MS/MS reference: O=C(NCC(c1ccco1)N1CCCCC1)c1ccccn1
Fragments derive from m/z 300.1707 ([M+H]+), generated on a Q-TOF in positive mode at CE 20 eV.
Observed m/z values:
≤ 5 %: 86.097 [C5H12N+]; 106.029 [C6H4NO+] | 5–30 %: 197.071 [C12H9N2O+]; 300.171 [C17H22N3O2+] | > 30 %: 215.082 [C12H11N2O2+]
